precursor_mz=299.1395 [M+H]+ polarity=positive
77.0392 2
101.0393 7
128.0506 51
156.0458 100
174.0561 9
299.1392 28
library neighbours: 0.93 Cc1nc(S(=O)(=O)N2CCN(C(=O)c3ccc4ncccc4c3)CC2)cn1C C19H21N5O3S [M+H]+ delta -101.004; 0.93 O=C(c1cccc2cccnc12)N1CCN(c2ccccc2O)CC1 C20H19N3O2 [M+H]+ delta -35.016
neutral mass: 298.1317
candidate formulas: C12H21F3N2OS (-1.5 ppm), C17H18N2O3 (+1.6 ppm), C9H22N4O5S (+3.8 ppm), C8H23N6O2PS (-6.2 ppm), C10H23FN4OS2 (+8.4 ppm); 34 CHNOPSFCl formulas within 10 ppm
formula: C17H18N2O3
fragments: 156.0458 C10H6NO+, 128.0506 C9H6N+
smiles: CC1CCC(C(=O)O)CN1C(=O)c1cccc2cccnc12
instrument: Bruker timsTOF Pro 2
collision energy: stepped 20/40/60 eV
ccs: 166.2
